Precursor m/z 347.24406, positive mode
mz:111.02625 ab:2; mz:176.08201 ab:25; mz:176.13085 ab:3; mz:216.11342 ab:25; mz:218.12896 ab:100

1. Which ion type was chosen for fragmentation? [M+H]+
2. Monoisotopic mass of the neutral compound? 346.2369
3. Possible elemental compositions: C19H30N4O2 (-0.3 ppm), C12H30N10S (-2.2 ppm), C14H30F4N4O (+3.5 ppm), C16H31FN4O3 (-3.6 ppm), C12H27FN10O (+4.2 ppm); 9 CHNOPSFCl formulas within 5 ppm
4. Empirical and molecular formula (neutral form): C19H30N4O2
5. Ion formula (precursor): C19H31N4O2+
6. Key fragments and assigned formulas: 218.12896 C12H16N3O+, 216.11342 C12H14N3O+, 176.08201 C9H10N3O+
7. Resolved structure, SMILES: N(Cc1cc(C)nc(N2CCCC2)c1)C(=O)N1CCOC(C)(CC)C1
8. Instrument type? Orbitrap ID-X
9. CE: NCE 60%
